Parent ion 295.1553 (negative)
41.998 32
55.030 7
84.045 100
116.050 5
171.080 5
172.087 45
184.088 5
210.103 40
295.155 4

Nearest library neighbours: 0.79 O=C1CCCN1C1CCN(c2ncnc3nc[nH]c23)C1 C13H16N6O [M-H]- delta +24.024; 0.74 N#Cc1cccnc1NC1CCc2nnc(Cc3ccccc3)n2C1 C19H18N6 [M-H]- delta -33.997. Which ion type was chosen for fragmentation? [M-H]-. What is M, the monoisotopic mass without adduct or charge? 296.1637. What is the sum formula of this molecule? C17H20N4O. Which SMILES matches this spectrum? O=C(NC1CCc2nnc(Cc3ccccc3)n2C1)C1CC1. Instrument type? Orbitrap ID-X. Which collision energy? 45% (normalized).
